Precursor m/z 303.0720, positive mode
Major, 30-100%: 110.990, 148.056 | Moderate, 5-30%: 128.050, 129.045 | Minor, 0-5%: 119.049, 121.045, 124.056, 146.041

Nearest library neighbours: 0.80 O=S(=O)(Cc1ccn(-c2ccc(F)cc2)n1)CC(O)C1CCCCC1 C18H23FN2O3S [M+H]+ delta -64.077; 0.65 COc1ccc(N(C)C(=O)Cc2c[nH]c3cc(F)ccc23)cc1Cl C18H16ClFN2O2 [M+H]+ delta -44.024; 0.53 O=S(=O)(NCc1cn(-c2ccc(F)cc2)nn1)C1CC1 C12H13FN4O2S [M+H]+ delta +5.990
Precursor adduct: [M+H]+
What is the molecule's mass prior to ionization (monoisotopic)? 302.0638
Candidate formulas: C11H18ClF2O3P (-1.0 ppm), C15H17Cl2FO (+2.2 ppm), C14H11FN4OS (+3.2 ppm); 28 CHNOPSFCl formulas within 5 ppm
Based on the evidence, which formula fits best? C14H11FN4OS
Functional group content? amide, benzene ring, thiophene, aryl fluoride
What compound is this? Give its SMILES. C(NC(=O)c1cccs1)c1cn(-c2ccc(F)cc2)nn1
MS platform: Orbitrap ID-X
Which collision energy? NCE 60
